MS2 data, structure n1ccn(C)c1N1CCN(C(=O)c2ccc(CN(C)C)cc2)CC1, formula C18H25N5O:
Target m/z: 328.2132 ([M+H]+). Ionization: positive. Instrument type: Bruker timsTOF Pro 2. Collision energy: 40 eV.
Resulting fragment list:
{105.0343 100 C7H5O+, 162.0921 88 C10H12NO+, 134.0968 37 C9H12N+, 165.1142 15 C8H13N4+, 77.0397 15 C6H5+, 147.0693 13, 103.0551 12 C8H7+, 119.0738 10 C8H9N+, 110.0718 8 C5H8N3+, 132.0816 8 C9H10N+, 144.0814 8 C10H10N+, 91.0553 7 C7H7+, 162.0544 7 C7H6N4O+, 146.0591 7 C9H8NO+, 117.0701 5 C9H9+, 160.0770 5 C10H10NO+}
Collision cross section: 183.2
